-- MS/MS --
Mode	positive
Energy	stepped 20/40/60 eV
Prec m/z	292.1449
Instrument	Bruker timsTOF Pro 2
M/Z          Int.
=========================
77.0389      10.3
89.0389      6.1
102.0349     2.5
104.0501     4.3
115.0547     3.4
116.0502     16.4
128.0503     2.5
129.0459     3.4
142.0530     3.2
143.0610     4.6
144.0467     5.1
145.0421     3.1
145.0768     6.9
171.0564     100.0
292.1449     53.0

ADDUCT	[M+H]+
FORMULA	C18H17N3O
SMILES	CCc1ccccc1NC(=O)c1cnn(-c2ccccc2)c1
NAME	N-(2-ethylphenyl)-1-phenyl-1H-pyrazole-4-carboxamide
